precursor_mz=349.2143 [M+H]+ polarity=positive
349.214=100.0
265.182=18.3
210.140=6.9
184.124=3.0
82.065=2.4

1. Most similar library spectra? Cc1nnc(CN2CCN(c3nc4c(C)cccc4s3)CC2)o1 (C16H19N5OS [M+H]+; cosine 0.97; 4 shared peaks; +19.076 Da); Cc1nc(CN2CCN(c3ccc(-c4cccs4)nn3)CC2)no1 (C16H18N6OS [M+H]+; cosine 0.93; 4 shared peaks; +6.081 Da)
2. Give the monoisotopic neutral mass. 348.2074
3. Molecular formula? C17H25FN6O
4. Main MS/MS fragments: 265.182 C14H22FN4+, 210.140 C11H17FN3+
5. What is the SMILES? Cc1nc(CN2CCN(c3nc(C(C)(C)C)nc(C)c3F)CC2)no1
6. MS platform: Orbitrap ID-X
7. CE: NCE 20
